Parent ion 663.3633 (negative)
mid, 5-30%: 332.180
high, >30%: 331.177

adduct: [2M-H]-
formula: C17H24N4O3
rdbe: 8
instrument: Bruker timsTOF Pro 2
collision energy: 20 eV
ccs: 260.9
